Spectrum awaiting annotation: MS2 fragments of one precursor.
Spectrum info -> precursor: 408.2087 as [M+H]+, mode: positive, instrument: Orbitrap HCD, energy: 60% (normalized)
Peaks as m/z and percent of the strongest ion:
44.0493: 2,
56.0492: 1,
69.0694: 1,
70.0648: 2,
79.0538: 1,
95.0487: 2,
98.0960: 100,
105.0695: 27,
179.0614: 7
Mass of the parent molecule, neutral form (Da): 407.2009
Q: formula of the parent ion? C24H27FN3O2+
Interpreted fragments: 179.0614 C9H8FN2O+, 105.0695 C8H9+, 98.0960 C6H12N+
Give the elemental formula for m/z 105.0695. C8H9+
Determine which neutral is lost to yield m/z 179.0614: C15H19NO
Predicted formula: C24H26FN3O2
Unsaturation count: 13
Substructures: amide, benzene ring, piperidine, pyrimidine, aryl fluoride
Top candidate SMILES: Cc1cccc(CC(=O)N2CCC(Cn3c(C)nc4cc(F)ccc4c3=O)CC2)c1
